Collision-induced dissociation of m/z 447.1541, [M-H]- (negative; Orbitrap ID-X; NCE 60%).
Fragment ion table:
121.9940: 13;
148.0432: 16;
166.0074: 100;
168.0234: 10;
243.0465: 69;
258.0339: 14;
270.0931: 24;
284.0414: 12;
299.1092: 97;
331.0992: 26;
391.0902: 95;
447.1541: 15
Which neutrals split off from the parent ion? C4H8 (butene) to 391.0902. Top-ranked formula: C21H28N4O3S2. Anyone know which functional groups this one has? amide, sulfonamide, thioether, benzene ring, piperidine, pyrazole. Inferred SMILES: CC(C)(C)n1nc2c(c1NC(=O)c1ccc(S(=O)(=O)N3CCCCC3)cc1)CSC2.
